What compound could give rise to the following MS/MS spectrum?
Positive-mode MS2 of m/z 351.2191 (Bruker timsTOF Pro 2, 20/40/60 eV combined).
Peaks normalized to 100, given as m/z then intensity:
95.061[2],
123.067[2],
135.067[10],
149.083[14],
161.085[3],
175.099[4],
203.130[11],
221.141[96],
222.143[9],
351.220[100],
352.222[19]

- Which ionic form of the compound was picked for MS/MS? [M+H]+
- Neutral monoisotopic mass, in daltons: 350.2107
- Ion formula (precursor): C21H27N4O+
- Product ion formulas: 221.141 C11H17N4O+; 203.130 C11H15N4+; 175.099 C9H11N4+; 149.083 C7H9N4+; 135.067 C6H7N4+
- Composition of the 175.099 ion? C9H11N4+
- Which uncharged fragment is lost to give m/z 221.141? C10H10
- Suggest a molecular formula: C21H26N4O
- DBE: 11
- Which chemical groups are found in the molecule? alcohol; aniline nitrogen; benzene ring; piperidine; pyrimidine
- Tentative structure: OCC1CCCN(c2cc(N3CC=C(c4ccccc4)CC3)ncn2)C1
